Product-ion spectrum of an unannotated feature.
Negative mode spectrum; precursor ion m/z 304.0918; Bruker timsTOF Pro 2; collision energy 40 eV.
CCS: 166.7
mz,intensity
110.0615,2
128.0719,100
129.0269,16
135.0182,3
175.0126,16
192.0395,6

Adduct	[M-H]-
Neutral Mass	305.0987
Precursor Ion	C12H13F3N3O3-
Fragments	192.0395 C6H5F3N3O-; 175.0126 C6H2F3N2O-; 135.0182 C4H2F3N2-; 129.0269 C5H3F2N2-; 128.0719 C6H10NO2-
Formula	C12H14F3N3O3
Rdbe	6
Groups	carboxylic acid, amide, pyrazole, trifluoromethyl
Smiles	O=C(Cn1ccc(C(F)(F)F)n1)NC1CCCC1C(=O)O
Name	rac-(1R,2S)-2-{2-[3-(trifluoromethyl)-1H-pyrazol-1-yl]acetamido}cyclopentane-1-carboxylic acid
